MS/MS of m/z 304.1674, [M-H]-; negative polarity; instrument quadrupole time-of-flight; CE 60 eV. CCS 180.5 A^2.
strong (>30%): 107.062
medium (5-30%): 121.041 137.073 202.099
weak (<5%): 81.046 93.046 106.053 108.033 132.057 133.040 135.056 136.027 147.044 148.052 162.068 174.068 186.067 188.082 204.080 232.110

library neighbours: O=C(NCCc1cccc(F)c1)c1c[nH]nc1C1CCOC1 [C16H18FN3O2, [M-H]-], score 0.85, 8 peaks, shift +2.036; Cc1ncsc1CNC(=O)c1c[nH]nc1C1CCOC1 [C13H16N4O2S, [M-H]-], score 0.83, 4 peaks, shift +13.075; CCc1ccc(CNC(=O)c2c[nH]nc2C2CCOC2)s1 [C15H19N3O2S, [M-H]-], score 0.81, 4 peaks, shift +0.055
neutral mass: 305.1739
formula: C16H23N3O3
precursor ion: C16H22N3O3-
fragments: 137.073 C7H9N2O-, 121.041 C6H5N2O-, 107.062 C6H7N2-
smiles: CC1(C)C(NC(=O)c2c[nH]nc2C2CCOC2)C2CCOC21
name: N-{7,7-dimethyl-2-oxabicyclo[3.2.0]heptan-6-yl}-3-(oxolan-3-yl)-1H-pyrazole-4-carboxamide
